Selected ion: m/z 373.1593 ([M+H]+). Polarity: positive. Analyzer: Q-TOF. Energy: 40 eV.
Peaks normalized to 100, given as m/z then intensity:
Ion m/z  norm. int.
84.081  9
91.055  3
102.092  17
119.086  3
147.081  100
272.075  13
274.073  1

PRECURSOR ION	C20H25N2O3S+
FORMULA	C20H24N2O3S
GROUPS	amide, alcohol, benzene ring, piperidine, thiophene
SMILES	CC(C)c1ccc(C(=O)Nc2sccc2C(=O)N2CCC(O)CC2)cc1
